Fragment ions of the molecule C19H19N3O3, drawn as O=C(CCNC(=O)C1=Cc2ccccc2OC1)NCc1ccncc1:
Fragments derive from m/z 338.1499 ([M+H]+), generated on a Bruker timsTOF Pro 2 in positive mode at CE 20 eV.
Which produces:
Major [>30%]: 159.045 [C10H7O2+],338.150 [C19H20N3O3+]
Moderate [5-30%]: 230.082 [C13H12NO3+],109.076 [C6H9N2+]
Minor [<5%]: 163.087 [C9H11N2O+],206.092 [C10H12N3O2+]
CCS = 169.6
